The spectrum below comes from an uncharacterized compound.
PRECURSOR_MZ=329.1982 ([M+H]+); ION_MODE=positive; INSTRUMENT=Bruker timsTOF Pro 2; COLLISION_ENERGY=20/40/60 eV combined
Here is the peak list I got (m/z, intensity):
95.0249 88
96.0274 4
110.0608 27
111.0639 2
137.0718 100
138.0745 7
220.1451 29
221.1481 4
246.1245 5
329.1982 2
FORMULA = C18H24N4O2
SMILES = Cc1cnccc1OC1CCN(C(=O)c2cnn(C(C)C)c2)CC1
NAME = 3-methyl-4-({1-[1-(propan-2-yl)-1H-pyrazole-4-carbonyl]piperidin-4-yl}oxy)pyridine
